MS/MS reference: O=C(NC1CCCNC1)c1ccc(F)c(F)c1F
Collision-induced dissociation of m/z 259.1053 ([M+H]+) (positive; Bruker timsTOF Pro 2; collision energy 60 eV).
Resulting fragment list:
81.0141:41 82.0660:5[C5H8N+] 84.0817:73[C5H10N+] 131.0110:100[C6H2F3+] 145.0269:10 159.0097:93
